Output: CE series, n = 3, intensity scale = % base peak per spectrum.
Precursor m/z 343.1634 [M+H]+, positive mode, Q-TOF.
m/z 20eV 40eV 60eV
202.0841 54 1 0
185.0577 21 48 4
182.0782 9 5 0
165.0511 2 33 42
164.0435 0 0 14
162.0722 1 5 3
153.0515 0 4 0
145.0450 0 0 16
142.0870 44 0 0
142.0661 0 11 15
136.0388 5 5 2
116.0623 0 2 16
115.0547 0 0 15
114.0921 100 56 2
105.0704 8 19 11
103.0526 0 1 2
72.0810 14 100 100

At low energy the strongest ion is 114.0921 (C6H12NO+), but at high energy 72.0810 (C4H10N+) outgrows it.
Product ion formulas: 202.0841 C10H11F3N+, 185.0577 C10H8F3+, 165.0511 C10H7F2+, 164.0435 C10H6F2+, 145.0450 C10H6F+, 142.0870 C7H12NO2+, 116.0623 C9H8+, 115.0547 C9H7+
Best-fit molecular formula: C17H21F3N2O2
Identify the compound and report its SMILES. CC(=O)NC(C(=O)NC1CC1c1ccccc1C(F)(F)F)C(C)C
